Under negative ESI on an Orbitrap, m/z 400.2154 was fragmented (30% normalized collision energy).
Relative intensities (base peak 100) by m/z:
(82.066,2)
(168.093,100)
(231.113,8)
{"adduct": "[M-H]-", "formula": "C21H28FN5O2", "smiles": "COc1cccc(NC(=O)N2CCCC(N(C)c3ncnc(C(C)C)c3F)C2)c1"}
